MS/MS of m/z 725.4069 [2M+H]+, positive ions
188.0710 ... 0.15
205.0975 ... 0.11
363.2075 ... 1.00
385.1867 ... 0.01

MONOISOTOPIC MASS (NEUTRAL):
362.1994
Formula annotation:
C23H26N2O2
Formula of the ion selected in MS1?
C46H53N4O4+
Main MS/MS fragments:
363.2075 C23H27N2O2+; 205.0975 C11H13N2O2+; 188.0710 C11H10NO2+
Molecular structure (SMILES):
C1CCCC1(CNC(=O)c1cccc(N2CCCC2=O)c1)c1ccccc1
MS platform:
Bruker timsTOF Pro 2
CE:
40 eV
CCS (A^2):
273.8
